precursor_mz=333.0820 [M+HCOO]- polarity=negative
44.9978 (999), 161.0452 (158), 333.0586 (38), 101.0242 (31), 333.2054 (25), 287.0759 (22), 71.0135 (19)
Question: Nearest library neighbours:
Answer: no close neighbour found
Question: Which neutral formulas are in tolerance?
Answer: C7H17ClN4O6 (+0.5 ppm), C10H18F2O5S (-1.7 ppm), C12H16O8 (-2.5 ppm), C11H19F3OS2 (+3.0 ppm), C9H16F3N2O3P (-4.4 ppm); 21 CHNOPSFCl formulas within 5 ppm
Question: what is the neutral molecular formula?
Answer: C12H16O8
Question: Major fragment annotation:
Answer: 161.0452 C6H9O5-; 101.0242 C4H5O3-; 44.9978 CHO2-
Question: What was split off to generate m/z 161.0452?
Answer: C7H8O5
Question: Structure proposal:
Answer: Cc1occc(=O)c1OC1OC(CO)C(O)C(O)C1O
Question: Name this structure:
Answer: Dianthoside
Question: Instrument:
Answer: Orbitrap ID-X
Question: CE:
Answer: NCE 15%
